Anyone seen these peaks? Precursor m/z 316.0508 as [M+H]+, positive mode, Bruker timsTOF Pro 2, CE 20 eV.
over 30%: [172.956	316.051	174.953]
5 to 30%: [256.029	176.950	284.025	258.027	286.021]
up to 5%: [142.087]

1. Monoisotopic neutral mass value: 315.0429
2. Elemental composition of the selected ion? C14H16Cl2NO3+
3. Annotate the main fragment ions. 284.025 C13H12Cl2NO2+; 256.029 C12H12Cl2NO+; 172.956 C7H3Cl2O+; 142.087 C7H12NO2+
4. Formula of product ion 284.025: C13H12Cl2NO2+
5. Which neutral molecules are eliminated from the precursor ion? CH4O (methanol) to 284.025
6. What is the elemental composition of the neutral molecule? C14H15Cl2NO3
7. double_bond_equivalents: 7
8. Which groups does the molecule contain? ester, amide, methoxy, benzene ring, piperidine, aryl chloride
9. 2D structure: COC(=O)C1CCN(C(=O)c2ccc(Cl)c(Cl)c2)CC1
